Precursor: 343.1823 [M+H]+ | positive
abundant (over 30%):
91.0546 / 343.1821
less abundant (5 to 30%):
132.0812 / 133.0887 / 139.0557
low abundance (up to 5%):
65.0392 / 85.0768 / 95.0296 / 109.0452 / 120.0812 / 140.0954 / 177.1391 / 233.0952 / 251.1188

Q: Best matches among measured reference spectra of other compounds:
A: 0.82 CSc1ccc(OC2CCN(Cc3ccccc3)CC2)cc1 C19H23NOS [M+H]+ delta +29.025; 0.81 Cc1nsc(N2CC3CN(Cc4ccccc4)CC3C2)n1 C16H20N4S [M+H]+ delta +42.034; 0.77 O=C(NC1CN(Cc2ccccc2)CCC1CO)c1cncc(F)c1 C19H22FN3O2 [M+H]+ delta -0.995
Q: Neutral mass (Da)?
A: 342.1744
Q: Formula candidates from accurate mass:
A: C17H24F2N2O3 (-1.4 ppm), C20H23FN2O2 (+2.0 ppm), C13H28FN2O5P (+8.9 ppm); 47 CHNOPSFCl formulas within 10 ppm
Q: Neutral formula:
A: C20H23FN2O2
Q: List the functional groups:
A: amide, tertiary amine, benzene ring, piperazine, aryl fluoride
Q: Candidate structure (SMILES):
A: CC(Oc1ccccc1F)C(=O)N1CCN(Cc2ccccc2)CC1
Q: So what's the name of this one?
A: 1-(4-benzylpiperazin-1-yl)-2-(2-fluorophenoxy)propan-1-one
Q: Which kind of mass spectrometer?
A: Bruker timsTOF Pro 2
Q: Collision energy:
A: 20/40/60 eV combined
Q: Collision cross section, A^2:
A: 181.9
